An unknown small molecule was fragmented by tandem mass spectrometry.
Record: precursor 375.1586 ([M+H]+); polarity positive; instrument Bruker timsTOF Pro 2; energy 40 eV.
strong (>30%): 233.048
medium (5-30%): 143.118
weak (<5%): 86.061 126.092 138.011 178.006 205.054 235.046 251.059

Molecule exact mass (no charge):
374.1510
What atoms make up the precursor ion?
C19H24ClN4O2+
What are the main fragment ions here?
233.048 C12H10ClN2O+, 205.054 C11H10ClN2+, 143.118 C7H15N2O+
The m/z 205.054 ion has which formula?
C11H10ClN2+
Loss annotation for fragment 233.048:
C7H14N2O
Which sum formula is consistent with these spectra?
C19H23ClN4O2
Double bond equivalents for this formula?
10
Present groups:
amide, tertiary amine, benzene ring, morpholine, pyrrolidine, imidazole, aryl chloride
What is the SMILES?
c1cc(-c2nc(C(=O)N3CC4OCCN(C)C4C3)c(CC)[nH]2)ccc1Cl
